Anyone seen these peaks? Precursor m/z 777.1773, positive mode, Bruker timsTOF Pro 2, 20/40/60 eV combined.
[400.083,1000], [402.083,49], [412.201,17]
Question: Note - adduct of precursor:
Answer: [2M+Na]+
Question: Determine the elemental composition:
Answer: C18H19NO6S
Question: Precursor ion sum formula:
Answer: C36H38N2NaO12S2+
Question: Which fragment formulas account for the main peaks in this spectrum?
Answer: 400.083 C18H19NNaO6S+
